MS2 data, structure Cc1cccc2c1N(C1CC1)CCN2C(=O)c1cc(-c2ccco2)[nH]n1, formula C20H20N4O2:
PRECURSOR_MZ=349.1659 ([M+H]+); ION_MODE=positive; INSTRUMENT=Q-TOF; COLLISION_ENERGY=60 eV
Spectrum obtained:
77.0386|551 "C6H5+"
78.0339|213 "C5H4N+"
105.0338|694
105.0448|160 "C6H5N2+"
106.0291|946 "C6H4NO+"
117.0574|220 "C8H7N+"
130.0654|174 "C9H8N+"
131.0681|332
132.0809|133 "C9H10N+"
133.0402|176 "C7H5N2O+"
133.0765|122
144.0810|195 "C10H10N+"
145.0766|408 "C9H9N2+"
146.0838|205 "C9H10N2+"
147.0923|194 "C9H11N2+"
158.0842|177 "C10H10N2+"
159.0923|797 "C10H11N2+"
161.0351|999 "C8H5N2O2+"
173.1081|999 "C11H13N2+"
187.1239|221 "C12H15N2+"
Ion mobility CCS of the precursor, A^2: 181.4
